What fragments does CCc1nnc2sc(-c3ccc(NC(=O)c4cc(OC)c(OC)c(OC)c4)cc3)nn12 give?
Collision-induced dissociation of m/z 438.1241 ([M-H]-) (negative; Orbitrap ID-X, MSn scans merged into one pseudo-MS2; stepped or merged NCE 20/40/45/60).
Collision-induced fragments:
<msms>
  <Peak mz="311.103" intensity="1.00"/>
  <Peak mz="281.056" intensity="0.83"/>
  <Peak mz="57.976" intensity="0.79"/>
  <Peak mz="408.077" intensity="0.51" ann="C19H14N5O4S-"/>
  <Peak mz="127.021" intensity="0.49"/>
  <Peak mz="438.124" intensity="0.37" ann="C21H20N5O4S-"/>
  <Peak mz="295.072" intensity="0.36"/>
  <Peak mz="237.030" intensity="0.33"/>
  <Peak mz="296.080" intensity="0.31"/>
  <Peak mz="165.046" intensity="0.28"/>
  <Peak mz="99.015" intensity="0.24"/>
  <Peak mz="209.035" intensity="0.21"/>
  <Peak mz="120.009" intensity="0.15"/>
  <Peak mz="117.046" intensity="0.14"/>
  <Peak mz="137.024" intensity="0.14"/>
  <Peak mz="135.033" intensity="0.11"/>
</msms>
